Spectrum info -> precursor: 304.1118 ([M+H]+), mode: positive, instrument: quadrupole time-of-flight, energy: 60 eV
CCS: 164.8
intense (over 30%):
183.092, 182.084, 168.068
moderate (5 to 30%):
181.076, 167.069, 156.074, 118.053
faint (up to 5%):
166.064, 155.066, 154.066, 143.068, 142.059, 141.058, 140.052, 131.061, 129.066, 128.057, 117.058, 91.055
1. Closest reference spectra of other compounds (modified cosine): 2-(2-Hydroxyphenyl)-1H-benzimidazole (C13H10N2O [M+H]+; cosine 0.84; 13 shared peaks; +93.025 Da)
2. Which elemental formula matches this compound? C15H17N3O2S
3. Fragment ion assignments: 183.092 C12H11N2+, 182.084 C12H10N2+, 181.076 C12H9N2+, 168.068 C11H8N2+
4. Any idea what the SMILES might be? Nc1cccnc1-c1cccc(CN2CCCS2(=O)=O)c1
